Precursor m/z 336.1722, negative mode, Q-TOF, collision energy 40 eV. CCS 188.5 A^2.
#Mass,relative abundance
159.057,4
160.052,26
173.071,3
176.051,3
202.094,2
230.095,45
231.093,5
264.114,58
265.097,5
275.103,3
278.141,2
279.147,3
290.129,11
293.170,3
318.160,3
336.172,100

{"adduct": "[M-H]-", "neutral_mass": "337.1790", "formula": "C20H23N3O2", "smiles": "Cc1ccc(C)c(C(=O)Nc2cc(C(N)=O)ccc2N2CCCC2)c1"}
